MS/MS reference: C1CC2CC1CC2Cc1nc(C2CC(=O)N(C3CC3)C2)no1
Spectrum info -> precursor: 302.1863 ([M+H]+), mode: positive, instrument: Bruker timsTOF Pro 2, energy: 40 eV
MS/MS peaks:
{"ms2": [[67.0548, 41, "C5H7+"], [95.0610, 51, "C5H7N2+"], [95.0860, 86, "C7H11+"], [96.0815, 102, "C6H10N+"], [98.0715, 161], [99.0554, 36], [109.0764, 42, "C6H9N2+"], [109.1013, 73, "C8H13+"], [111.0557, 31, "C5H7N2O+"], [121.0764, 62, "C7H9N2+"], [124.0839, 155], [137.0714, 69, "C7H9N2O+"], [138.0679, 43, "C6H8N3O+"], [138.1027, 29, "C7H12N3+"], [166.0977, 999, "C8H12N3O+"], [242.1659, 41, "C15H20N3+"]]}
Collision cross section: 179.9
